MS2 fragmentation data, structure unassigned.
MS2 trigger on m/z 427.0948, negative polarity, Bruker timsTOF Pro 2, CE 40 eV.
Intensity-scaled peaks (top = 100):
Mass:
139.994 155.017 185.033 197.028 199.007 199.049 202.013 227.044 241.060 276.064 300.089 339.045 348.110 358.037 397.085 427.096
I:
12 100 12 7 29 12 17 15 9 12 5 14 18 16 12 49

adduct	[M-H]-
neutral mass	428.1018
precursor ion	C19H18F3N2O4S-
fragments	276.064 C15H9F3NO-; 227.044 C10H6F3N2O-; 199.049 C9H6F3N2-; 155.017 C7H7O2S-; 139.994 C6H4O2S-
formula	C19H19F3N2O4S
rdbe	10
groups	amide, aniline nitrogen, benzene ring, morpholine, trifluoromethyl
smiles	CS(=O)(=O)c1ccc(C(=O)Nc2cc(C(F)(F)F)ccc2N2CCOCC2)cc1
